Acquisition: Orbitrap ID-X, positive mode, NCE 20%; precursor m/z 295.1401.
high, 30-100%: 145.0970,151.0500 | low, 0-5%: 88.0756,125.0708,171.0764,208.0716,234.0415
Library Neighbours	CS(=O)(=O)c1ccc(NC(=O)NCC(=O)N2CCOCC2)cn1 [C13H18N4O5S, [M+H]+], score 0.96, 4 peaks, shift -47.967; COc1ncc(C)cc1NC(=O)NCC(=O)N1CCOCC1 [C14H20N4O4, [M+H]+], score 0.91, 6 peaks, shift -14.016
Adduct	[M+H]+
Formula	C13H18N4O4
Rdbe	7
Smiles	COc1ccc(NC(=O)NCC(=O)N2CCOCC2)cn1
